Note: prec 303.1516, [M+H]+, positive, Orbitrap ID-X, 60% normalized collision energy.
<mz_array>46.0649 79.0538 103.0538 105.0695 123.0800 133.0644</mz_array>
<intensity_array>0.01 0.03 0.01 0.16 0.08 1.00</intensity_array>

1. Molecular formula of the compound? C17H22N2OS
2. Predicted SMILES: Cc1ccc(C(=O)NCC(c2ccsc2)N(C)C)cc1C
